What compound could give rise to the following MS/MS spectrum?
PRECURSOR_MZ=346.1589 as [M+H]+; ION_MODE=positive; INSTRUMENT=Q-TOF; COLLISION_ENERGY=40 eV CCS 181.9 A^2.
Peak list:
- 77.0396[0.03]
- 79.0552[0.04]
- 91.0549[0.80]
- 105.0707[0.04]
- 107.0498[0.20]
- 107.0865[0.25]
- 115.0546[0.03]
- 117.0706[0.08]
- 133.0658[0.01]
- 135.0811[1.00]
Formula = C18H23N3O2S
Smiles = CCOc1ccccc1CN1CCN(C(=O)c2cscn2)C(C)C1
